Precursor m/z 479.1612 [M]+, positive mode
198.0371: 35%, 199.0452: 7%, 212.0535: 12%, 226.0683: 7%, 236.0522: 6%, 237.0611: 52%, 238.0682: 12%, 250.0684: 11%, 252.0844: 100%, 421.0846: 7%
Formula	C30H27N2S2+
Fragments	421.0846 C26H17N2S2+; 252.0844 C16H14NS+; 250.0684 C16H12NS+; 238.0682 C15H12NS+; 237.0611 C15H11NS+; 226.0683 C14H12NS+; 212.0535 C13H10NS+; 198.0371 C12H8NS+
Smiles	CCN1C(=CC(C)=Cc2sc3ccc4ccccc4c3[n+]2CC)Sc2ccc3ccccc3c21
Instrument	Orbitrap ID-X
Collision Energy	45% (normalized)
